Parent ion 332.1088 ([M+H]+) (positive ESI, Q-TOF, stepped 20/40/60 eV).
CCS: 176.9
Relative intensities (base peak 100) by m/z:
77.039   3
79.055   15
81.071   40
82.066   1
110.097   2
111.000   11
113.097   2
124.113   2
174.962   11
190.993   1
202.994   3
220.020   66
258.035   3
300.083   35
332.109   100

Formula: C15H22ClNO3S
Tentative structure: COC1CCC(NCCS(=O)(=O)c2ccc(Cl)cc2)CC1
State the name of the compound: N-[2-(4-chlorobenzenesulfonyl)ethyl]-4-methoxycyclohexan-1-amine
